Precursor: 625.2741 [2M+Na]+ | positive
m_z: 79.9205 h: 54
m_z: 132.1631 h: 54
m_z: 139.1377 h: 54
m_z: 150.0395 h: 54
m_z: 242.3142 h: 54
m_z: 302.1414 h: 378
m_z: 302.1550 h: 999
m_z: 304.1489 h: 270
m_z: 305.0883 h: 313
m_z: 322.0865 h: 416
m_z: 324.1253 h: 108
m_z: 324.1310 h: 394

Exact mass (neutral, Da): 301.1426. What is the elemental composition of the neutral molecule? C16H19N3O3. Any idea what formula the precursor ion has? C32H38N6NaO6+. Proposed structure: Cc1noc(C23CCCC2CN(C(=O)c2cocc2C)C3)n1. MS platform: Bruker timsTOF Pro 2. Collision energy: 20 eV. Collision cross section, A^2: 287.2.
